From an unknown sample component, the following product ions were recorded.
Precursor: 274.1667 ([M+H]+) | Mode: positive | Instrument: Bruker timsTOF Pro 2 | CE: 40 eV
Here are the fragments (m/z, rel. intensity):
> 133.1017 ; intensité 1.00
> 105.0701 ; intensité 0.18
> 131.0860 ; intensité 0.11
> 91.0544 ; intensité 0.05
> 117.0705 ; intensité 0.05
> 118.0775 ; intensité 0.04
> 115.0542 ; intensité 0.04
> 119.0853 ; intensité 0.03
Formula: C14H19N5O
Groups: amide, benzene ring
Smiles: Cc1ccc(C(C)NC(=O)Cn2nnnc2C)cc1C
